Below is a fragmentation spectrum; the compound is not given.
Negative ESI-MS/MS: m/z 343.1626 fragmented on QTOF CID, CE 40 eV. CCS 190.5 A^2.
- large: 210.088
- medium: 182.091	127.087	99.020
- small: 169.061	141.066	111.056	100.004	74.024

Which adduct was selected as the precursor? [M+HCOO]-. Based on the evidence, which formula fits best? C13H22N4O4. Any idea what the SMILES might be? CC1NC(=O)CCC1NC(=O)NCC(=O)N1CCOCC1. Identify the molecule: 3-(2-methyl-6-oxopiperidin-3-yl)-1-[2-(morpholin-4-yl)-2-oxoethyl]urea.
